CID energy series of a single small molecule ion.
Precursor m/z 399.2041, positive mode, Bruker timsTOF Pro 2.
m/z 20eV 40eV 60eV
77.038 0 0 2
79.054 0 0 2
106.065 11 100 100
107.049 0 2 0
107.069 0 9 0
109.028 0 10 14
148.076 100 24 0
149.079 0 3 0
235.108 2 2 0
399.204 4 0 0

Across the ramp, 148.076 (C9H10NO+) is the base peak at the low end and 106.065 (C7H8N+) at the high end.
What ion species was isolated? [M+H]+. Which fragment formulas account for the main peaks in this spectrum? 148.076 C9H10NO+; 109.028 C6H5O2+; 106.065 C7H8N+. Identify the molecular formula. C21H26N4O4. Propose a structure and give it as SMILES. CC(=O)Nc1ccc(CNC(=O)N2CCC(NC(=O)c3ccoc3C)CC2)cc1. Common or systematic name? N-[(4-acetamidophenyl)methyl]-4-(2-methylfuran-3-amido)piperidine-1-carboxamide.
